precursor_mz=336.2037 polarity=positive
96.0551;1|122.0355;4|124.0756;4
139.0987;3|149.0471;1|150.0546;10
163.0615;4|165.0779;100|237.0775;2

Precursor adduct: [M+H]+. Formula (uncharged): C16H25N5O3. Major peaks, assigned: 165.0779 C7H9N4O+, 163.0615 C7H7N4O+, 122.0355 C5H4N3O+. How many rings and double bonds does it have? 7. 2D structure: CC(NC(=O)Nc1cnc(N(C)C)nc1)C1CC(C(=O)O)C1(C)C. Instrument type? Bruker timsTOF Pro 2. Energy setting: 40 eV. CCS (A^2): 187.1.
